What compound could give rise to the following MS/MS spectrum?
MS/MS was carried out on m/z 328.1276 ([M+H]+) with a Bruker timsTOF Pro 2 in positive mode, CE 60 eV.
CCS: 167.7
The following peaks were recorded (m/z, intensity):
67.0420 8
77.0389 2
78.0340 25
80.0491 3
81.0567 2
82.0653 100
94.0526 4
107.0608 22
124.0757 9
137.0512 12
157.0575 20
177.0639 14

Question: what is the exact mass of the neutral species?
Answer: 327.1195
Question: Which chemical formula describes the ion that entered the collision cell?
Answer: C15H17F3N3O2+
Question: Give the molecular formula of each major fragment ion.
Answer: 107.0608 C6H7N2+; 82.0653 C5H8N+; 78.0340 C5H4N+
Question: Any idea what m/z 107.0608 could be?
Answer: C6H7N2+
Question: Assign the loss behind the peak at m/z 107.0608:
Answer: C9H10F3NO2
Question: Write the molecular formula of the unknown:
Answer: C15H16F3N3O2
Question: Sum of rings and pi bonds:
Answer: 8
Question: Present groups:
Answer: amide; pyridine; trifluoromethyl
Question: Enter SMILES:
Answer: Cc1noc(C)c1C(C)C(=O)N(CC(F)(F)F)c1ccccn1
